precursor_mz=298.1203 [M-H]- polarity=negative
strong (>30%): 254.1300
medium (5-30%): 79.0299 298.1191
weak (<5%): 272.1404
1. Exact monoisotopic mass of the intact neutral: 299.1270
2. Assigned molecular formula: C16H17N3O3
3. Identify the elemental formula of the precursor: C16H16N3O3-
4. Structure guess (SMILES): CC(C)(C)c1ccc(NC(=O)c2cnc(C(=O)O)cn2)cc1
5. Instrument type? Bruker timsTOF Pro 2
6. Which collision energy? 20 eV
7. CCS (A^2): 188.1
